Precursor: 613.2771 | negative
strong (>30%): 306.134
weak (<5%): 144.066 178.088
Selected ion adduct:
[2M-H]-
Give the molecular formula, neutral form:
C16H21NO5
Q: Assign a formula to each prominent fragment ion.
306.134 C16H20NO5-
Anyone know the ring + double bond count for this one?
7
Output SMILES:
COc1cccc(C(C)C(=O)N2CCC(O)(C(=O)O)CC2)c1
Instrument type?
Bruker timsTOF Pro 2
CE:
40 eV
CCS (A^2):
243.9
